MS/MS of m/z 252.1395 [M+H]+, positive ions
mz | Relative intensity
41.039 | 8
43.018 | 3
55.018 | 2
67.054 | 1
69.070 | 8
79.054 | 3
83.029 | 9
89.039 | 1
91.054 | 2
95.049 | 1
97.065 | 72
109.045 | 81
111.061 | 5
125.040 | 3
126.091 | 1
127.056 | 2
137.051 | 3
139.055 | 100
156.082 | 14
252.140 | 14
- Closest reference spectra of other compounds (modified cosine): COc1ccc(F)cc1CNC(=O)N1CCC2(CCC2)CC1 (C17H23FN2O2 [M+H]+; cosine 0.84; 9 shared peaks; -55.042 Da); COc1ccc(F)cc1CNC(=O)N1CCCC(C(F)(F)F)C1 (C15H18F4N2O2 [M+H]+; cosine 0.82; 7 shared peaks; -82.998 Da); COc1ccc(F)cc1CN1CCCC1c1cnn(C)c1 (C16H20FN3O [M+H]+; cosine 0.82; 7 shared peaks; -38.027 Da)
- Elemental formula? C14H18FNO2
- Annotated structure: COc1ccc(F)cc1CNC(=O)C1CC1(C)C
- Which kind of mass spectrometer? Orbitrap ID-X
- Collision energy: NCE 15/20/60 merged
